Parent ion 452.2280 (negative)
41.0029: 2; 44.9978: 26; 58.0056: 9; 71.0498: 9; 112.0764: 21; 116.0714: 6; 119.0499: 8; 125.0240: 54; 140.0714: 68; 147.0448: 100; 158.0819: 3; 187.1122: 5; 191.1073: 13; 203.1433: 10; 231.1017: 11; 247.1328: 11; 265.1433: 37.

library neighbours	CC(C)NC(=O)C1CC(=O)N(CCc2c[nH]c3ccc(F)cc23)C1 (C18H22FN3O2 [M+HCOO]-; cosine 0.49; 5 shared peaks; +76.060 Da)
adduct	[M+HCOO]-
formula	C22H33NO6
class	Organoheterocyclic compounds / Naphthofurans
smiles	CC(=O)NC(C(=O)OC1CCC(C)(C)C2CC=C3C(=O)OCC3(O)C12C)C(C)C
name	Berkedrimane B
instrument	Orbitrap ID-X
collision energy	NCE 60%
